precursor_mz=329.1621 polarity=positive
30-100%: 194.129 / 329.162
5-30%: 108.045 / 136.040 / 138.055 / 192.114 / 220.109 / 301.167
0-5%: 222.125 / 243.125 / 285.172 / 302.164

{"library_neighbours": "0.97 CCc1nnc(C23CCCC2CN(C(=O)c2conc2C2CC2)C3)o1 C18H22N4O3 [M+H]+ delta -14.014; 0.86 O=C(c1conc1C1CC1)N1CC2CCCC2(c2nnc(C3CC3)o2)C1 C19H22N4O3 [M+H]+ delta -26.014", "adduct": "[M+H]+", "candidate_formulas": "C16H25ClN2O3 (-1.7 ppm), C17H20N4O3 (+3.9 ppm), C17H20F4N2 (-4.4 ppm), C9H24N6O5S (+5.9 ppm); 43 CHNOPSFCl formulas within 10 ppm", "formula": "C17H20N4O3", "fragments": "220.109 C11H14N3O2+; 194.129 C10H16N3O+; 136.040 C7H6NO2+", "smiles": "Cc1nnc(C23CCCC2CN(C(=O)c2conc2C2CC2)C3)o1", "instrument": "Bruker timsTOF Pro 2", "collision_energy": "20 eV"}
